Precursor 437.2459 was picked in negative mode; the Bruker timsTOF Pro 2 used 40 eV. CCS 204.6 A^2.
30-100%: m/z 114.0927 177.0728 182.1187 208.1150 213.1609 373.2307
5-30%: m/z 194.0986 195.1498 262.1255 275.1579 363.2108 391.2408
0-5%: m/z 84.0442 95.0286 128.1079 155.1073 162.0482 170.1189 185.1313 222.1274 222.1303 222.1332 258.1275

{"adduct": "[M+HCOO]-", "formula": "C22H33FN2O3", "smiles": "c1cc(C(C)(C)CC(=O)N2CCC(O)(CNC(=O)CCC(C)C)C2)ccc1F"}
